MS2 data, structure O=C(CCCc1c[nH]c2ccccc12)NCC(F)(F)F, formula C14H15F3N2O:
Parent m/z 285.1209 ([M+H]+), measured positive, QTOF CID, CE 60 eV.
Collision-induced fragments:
| m/z | rel. int. |
|---|---|
| 77.038 | 11 |
| 91.054 | 16 |
| 103.054 | 17 |
| 106.010 | 31 |
| 115.055 | 27 |
| 117.058 | 35 |
| 117.070 | 31 |
| 127.055 | 23 |
| 130.065 | 100 |
| 143.074 | 56 |
| 144.081 | 60 |
| 167.073 | 14 |
